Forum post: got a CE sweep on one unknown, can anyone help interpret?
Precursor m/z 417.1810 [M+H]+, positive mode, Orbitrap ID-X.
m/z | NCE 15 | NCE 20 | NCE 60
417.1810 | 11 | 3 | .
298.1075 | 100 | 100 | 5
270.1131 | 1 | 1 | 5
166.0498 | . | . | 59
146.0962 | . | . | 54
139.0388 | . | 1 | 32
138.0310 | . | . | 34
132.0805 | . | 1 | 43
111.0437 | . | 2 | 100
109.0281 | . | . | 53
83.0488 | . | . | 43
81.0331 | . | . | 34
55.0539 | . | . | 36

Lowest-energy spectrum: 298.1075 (C17H16NO4+) on top. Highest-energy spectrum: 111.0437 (C6H7O2+) on top.
FORMULA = C25H24N2O4
SMILES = O=C(COc1coc(CN2CCc3ccccc3C2)cc1=O)N1CCc2ccccc21
